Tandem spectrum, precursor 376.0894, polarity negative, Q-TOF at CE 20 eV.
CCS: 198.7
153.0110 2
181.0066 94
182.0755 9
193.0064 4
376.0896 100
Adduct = [M-H]-
Formula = C18H20ClN3O2S
Smiles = O=C(Nc1ncc(C2CCNCC2)s1)C1COc2ccc(Cl)cc2C1
Name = 6-chloro-N-[5-(piperidin-4-yl)-1,3-thiazol-2-yl]-3,4-dihydro-2H-1-benzopyran-3-carboxamide
